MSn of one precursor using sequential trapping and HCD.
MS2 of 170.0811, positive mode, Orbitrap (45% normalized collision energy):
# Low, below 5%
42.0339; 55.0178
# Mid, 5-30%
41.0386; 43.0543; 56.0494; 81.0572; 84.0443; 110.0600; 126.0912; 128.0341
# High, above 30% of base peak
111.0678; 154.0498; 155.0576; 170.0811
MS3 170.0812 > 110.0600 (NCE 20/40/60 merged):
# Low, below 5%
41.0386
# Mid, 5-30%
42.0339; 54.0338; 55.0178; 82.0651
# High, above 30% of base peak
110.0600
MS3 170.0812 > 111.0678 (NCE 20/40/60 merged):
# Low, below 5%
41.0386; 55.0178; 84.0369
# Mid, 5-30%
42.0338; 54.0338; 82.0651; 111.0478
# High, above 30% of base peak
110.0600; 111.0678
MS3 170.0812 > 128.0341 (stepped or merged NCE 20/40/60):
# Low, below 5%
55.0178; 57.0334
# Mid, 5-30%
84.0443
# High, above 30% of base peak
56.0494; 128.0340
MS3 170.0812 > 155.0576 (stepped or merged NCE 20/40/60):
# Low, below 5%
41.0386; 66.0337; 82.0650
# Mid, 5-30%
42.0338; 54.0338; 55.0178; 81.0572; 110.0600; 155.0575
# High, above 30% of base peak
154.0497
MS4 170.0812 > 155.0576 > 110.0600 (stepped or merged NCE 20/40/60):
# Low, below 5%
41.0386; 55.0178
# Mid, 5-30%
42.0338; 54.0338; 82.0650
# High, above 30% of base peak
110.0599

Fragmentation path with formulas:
C8H12NO3+ -(C2H4O2)-> C6H8NO+
C8H12NO3+ -(C2H3O2)-> C6H9NO+
C8H12NO3+ -(C3H6)-> C5H6NO3+
C8H12NO3+ -(CH3)-> C7H9NO3+ -(CHO2)-> C6H8NO+
ADDUCT	[M+H]+
FORMULA	C8H11NO3
SMILES	Cc1nc(C(C)C)oc1C(=O)O
